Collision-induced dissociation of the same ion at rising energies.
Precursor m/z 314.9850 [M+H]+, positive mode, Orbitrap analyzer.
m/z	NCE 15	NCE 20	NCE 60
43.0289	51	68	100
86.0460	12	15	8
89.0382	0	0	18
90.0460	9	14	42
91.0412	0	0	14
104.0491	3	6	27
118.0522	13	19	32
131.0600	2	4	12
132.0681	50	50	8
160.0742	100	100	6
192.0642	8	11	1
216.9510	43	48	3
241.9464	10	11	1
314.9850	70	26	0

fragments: 104.0491 C7H6N+, 89.0382 C7H5+, 86.0460 CH4N5+
formula: C8H7IN6
smiles: Nc1nnnn1N=Cc1cccc(I)c1
